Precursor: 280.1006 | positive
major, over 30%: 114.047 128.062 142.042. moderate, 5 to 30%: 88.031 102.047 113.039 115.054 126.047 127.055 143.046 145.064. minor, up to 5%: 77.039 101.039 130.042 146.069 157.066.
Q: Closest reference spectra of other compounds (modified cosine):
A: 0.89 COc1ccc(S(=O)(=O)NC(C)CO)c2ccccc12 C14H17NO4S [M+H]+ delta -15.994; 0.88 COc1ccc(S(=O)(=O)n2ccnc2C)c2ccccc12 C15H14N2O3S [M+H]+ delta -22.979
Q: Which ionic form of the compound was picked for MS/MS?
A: [M+H]+
Q: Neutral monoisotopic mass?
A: 279.0929
Q: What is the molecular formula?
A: C14H17NO3S
Q: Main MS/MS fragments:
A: 142.042 C10H6O+; 128.062 C10H8+; 127.055 C10H7+; 114.047 C9H6+; 113.039 C9H5+
Q: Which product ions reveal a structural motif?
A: 77.039 = phenyl
Q: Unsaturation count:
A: 7
Q: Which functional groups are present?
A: methoxy, sulfonamide, benzene ring
Q: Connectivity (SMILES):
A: COc1ccc2cc(S(=O)(=O)NC(C)C)ccc2c1
Q: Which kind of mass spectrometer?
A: Bruker timsTOF Pro 2
Q: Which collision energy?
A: 60 eV
Q: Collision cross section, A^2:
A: 222.8
